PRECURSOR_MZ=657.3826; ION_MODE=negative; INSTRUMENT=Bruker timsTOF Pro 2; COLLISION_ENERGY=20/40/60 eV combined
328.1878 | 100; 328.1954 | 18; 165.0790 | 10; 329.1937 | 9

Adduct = [2M-H]-
Formula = C16H23N7O
Smiles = CCn1nc(NC(=O)C2Cn3c(C)nnc3CN2C)cc1C1CC1
